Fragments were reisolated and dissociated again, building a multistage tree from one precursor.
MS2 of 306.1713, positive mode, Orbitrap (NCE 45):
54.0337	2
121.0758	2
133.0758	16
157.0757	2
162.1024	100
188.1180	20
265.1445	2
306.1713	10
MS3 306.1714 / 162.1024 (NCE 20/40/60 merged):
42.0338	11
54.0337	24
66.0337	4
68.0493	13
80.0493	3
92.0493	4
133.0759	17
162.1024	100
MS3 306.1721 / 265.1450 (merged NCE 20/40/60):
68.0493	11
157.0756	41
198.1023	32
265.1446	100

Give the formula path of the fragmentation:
C18H20N5+, minus C9H8N2 gives C9H12N3+
C18H20N5+, minus C2H3N gives C16H17N4+
adduct	[M+H]+
formula	C18H19N5
smiles	Cc1cc(N2CC(n3cnc4ccccc43)C2)nc(C2CC2)n1
